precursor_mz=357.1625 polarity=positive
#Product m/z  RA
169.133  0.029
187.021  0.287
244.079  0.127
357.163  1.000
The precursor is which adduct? [M+H]+. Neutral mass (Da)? 356.1558. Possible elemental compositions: C20H24N2O2S (-1.8 ppm), C13H24N8S2 (-3.7 ppm), C14H29ClN2O4S (+4.4 ppm); 35 CHNOPSFCl formulas within 5 ppm. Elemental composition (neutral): C20H24N2O2S. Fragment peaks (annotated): 244.079 C14H14NOS+, 187.021 C11H7OS+. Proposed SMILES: O=C(c1ccc(-c2ccsc2)cc1)N1CCCN(C2CCOC2)CC1. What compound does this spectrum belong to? 1-(oxolan-3-yl)-4-[4-(thiophen-3-yl)benzoyl]-1,4-diazepane. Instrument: Orbitrap ID-X. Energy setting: NCE 20%.
